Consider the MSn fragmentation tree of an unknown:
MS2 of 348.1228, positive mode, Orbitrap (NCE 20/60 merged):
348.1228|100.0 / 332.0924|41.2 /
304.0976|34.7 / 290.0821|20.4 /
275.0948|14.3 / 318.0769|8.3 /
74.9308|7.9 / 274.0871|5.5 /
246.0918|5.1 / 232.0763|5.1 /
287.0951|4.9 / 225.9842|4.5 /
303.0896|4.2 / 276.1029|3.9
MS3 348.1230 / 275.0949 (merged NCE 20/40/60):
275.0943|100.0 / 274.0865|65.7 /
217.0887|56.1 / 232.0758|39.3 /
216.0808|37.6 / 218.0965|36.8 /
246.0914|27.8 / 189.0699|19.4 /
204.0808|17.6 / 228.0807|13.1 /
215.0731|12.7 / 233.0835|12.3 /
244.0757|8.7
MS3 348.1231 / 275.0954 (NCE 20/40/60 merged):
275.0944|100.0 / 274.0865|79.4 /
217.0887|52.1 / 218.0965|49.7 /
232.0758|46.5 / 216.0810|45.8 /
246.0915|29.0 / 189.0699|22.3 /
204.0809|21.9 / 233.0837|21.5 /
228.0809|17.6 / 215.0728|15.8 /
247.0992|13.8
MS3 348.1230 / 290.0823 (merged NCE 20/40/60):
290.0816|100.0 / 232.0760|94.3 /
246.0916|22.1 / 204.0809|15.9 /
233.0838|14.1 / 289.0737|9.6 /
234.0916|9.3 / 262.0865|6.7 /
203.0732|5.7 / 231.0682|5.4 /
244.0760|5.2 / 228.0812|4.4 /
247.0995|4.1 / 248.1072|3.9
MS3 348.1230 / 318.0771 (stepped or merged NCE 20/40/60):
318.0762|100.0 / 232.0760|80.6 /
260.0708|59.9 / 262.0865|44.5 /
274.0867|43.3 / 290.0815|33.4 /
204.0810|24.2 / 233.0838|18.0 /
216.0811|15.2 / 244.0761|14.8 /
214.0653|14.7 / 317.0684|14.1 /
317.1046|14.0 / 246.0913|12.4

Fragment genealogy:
C21H18NO4+, minus C3H5O2 gives C18H13NO2+
C21H18NO4+, minus C3H5O2 gives C18H13NO2+
C21H18NO4+, minus C3H6O gives C18H12NO3+
C21H18NO4+, minus C2H6 gives C19H12NO4+
{"adduct": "[M]+", "formula": "C21H18NO4+", "np_class": "Alkaloids > Tyrosine alkaloids > Isoquinoline alkaloids", "name": "Nitidine", "smiles": "COc1cc2c[n+](C)c3c4cc5c(cc4ccc3c2cc1OC)OCO5"}
